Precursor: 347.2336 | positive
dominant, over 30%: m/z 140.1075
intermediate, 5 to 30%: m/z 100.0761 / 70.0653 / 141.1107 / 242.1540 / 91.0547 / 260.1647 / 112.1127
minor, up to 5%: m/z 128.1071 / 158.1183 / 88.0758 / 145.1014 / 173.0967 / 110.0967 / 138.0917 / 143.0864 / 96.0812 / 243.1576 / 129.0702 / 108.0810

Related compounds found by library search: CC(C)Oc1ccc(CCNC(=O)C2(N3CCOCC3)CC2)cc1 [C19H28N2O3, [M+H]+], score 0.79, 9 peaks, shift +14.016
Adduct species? [M+H]+
What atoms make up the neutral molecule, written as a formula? C20H30N2O3
Q: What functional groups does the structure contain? amide; alcohol; tertiary amine; benzene ring; morpholine
What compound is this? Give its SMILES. CC(O)(CNC(=O)CC1CC(c2ccccc2)C1)CN1CCOCC1
Identify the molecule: N-[2-hydroxy-2-methyl-3-(morpholin-4-yl)propyl]-2-(3-phenylcyclobutyl)acetamide
Which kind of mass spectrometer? Bruker timsTOF Pro 2
Energy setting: 40 eV
CCS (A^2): 179.3
